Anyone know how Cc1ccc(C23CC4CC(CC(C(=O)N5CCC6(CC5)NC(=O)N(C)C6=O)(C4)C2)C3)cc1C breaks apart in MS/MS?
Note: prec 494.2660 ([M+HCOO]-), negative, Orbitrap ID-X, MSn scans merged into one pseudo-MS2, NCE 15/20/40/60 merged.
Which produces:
(448.2607, 100)[C27H34N3O3-] (391.2391, 6)[C25H31N2O2-] (336.1968, 17) (308.2018, 20)[C21H26NO-] (296.2019, 2)[C20H26NO-] (282.1862, 10)[C19H24NO-] (281.1910, 7)[C20H25O-] (181.0855, 5)[C8H11N3O2-] (139.0511, 5)[C6H7N2O2-] (138.0433, 25)[C6H6N2O2-] (125.0355, 12)[C5H5N2O2-] (113.0356, 7)[C4H5N2O2-] (96.0453, 5)[C5H6NO-] (44.9977, 5) (41.9984, 26)[CNO-]
